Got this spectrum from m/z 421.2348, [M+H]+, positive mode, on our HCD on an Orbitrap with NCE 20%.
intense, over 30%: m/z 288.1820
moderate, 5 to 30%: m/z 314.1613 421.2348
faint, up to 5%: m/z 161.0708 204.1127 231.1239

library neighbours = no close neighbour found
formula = C23H28N6O2
precursor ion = C23H29N6O2+
rdbe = 13
smiles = c1ccc(-c2nc(C(C)C)no2)c(N2CCCN(C(=O)NCc3ccccc3)CC2)n1
name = N-BENZYL-4-{3-[3-(PROPAN-2-YL)-1,2,4-OXADIAZOL-5-YL]PYRIDIN-2-YL}-1,4-DIAZEPANE-1-CARBOXAMIDE
